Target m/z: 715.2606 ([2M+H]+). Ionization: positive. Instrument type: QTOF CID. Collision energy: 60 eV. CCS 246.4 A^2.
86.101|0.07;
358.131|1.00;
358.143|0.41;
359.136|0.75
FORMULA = C17H19N5O2S
